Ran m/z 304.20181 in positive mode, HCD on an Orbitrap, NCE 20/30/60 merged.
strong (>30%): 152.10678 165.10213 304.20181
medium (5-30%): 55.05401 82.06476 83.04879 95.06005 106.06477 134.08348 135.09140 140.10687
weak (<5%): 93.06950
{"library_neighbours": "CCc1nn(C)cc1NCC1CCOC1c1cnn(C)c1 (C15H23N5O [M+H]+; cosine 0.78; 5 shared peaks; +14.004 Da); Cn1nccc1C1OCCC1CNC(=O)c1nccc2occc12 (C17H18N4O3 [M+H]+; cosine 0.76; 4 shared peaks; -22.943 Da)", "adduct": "[M+H]+", "candidate_formulas": "C17H25N3O2 (-0.5 ppm), C10H25N9S (-2.7 ppm), C12H25F4N3O (+3.8 ppm), C10H22FN9O (+4.6 ppm); 6 CHNOPSFCl formulas within 5 ppm", "formula": "C17H25N3O2", "fragments": "165.10213 C9H13N2O+; 152.10678 C9H14NO+; 140.10687 C8H14NO+; 135.09140 C8H11N2+; 134.08348 C8H10N2+; 95.06005 C5H7N2+; 83.04879 C5H7O+; 82.06476 C5H8N+", "smiles": "Cn1nccc1C1OCCC1CN1CC2CC3CC2C1C3O"}
